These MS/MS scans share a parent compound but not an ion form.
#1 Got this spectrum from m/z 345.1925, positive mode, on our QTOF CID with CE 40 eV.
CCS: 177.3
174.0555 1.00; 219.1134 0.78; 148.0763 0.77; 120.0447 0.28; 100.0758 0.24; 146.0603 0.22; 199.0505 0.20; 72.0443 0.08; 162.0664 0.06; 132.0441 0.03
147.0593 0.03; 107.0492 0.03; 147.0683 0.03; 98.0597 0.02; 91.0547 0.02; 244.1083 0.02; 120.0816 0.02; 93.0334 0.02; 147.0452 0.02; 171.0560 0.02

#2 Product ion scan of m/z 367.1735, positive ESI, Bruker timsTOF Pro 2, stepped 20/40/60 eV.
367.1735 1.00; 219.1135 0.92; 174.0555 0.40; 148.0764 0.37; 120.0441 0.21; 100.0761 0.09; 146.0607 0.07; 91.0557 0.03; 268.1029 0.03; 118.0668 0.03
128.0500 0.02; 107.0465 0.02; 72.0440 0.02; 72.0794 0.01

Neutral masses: 344.1852 from 345.1925 as [M+H]+, 344.1843 from 367.1735 as [M+Na]+.
Formula	C18H24N4O3
Fragments	from the [M+H]+ precursor, 219.1134 C12H15N2O2+, 174.0555 C10H8NO2+, 148.0763 C9H10NO+, 120.0447 C7H6NO+, 100.0758 C5H10NO+
Smiles	CN(C)C(=O)C1CN(Cc2noc(C(C)(C)C)n2)c2ccccc2O1
